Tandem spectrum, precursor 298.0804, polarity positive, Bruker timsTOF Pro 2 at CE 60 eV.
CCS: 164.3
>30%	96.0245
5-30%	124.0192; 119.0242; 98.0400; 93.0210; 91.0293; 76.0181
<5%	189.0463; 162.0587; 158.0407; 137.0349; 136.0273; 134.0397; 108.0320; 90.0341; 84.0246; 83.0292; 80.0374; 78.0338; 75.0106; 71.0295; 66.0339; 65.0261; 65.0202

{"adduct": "[M+H]+", "formula": "C13H10F3N3O2", "smiles": "O=C(Nc1cccc(OCC(F)F)n1)c1cncc(F)c1"}
